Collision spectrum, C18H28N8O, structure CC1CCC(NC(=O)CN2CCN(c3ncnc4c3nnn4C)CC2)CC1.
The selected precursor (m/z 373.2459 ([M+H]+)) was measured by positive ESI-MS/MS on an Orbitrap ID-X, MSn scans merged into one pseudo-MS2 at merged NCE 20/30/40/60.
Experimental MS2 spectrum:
373.246 6 C18H29N8O+
232.131 61 C10H14N7+
206.115 5 C8H12N7+
203.104 55 C9H11N6+
177.088 50 C7H9N6+
160.074 46
159.067 10
149.082 32
134.059 100
133.051 10
107.048 16
106.040 8
82.065 11 C5H8N+
80.037 18 C4H4N2+
79.029 6 C4H3N2+
56.049 8 C3H6N+
